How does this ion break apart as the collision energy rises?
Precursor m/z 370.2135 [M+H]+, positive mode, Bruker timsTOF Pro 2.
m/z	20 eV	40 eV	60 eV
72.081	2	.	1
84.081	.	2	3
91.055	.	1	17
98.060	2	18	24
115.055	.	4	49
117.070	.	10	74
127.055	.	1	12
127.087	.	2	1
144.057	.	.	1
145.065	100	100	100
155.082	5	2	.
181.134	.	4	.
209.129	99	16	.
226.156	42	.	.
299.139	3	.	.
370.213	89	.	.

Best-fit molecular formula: C21H27N3O3. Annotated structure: CC(NC(=O)C1CCCN(C(=O)N2CCCC2)C1)c1cc2ccccc2o1. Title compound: N-[1-(1-benzofuran-2-yl)ethyl]-1-(pyrrolidine-1-carbonyl)piperidine-3-carboxamide.
